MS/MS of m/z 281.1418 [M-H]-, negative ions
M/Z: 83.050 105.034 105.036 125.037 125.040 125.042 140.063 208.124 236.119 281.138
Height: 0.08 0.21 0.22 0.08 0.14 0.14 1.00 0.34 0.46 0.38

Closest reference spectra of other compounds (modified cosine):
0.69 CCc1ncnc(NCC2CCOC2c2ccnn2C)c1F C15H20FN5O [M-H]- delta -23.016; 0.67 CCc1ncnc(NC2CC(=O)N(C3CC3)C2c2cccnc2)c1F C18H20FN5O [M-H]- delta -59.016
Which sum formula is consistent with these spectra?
C13H19FN4O2
Product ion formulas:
236.119 C12H15FN3O-, 208.124 C11H15FN3-, 140.063 C6H7FN3-
Can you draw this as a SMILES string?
CCc1ncnc(N2CCC(C(O)C(N)=O)CC2)c1F
Instrument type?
Bruker timsTOF Pro 2
Collision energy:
stepped 20/40/60 eV
CCS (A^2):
170.6
